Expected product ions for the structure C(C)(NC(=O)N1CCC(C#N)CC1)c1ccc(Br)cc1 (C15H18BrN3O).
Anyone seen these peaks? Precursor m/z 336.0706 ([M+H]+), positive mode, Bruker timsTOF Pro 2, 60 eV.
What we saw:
low abundance (<5%): 67.054, 137.071, 153.070, 182.072, 182.981 | less abundant (5-30%): 77.038, 78.046, 94.065, 103.055, 154.078, 181.065 | abundant (>30%): 104.062
